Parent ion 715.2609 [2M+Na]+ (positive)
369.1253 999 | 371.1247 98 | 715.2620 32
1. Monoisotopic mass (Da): 346.1351
2. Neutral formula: C18H22N2O3S
3. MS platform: Bruker timsTOF Pro 2
4. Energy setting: 20 eV
5. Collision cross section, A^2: 266.9
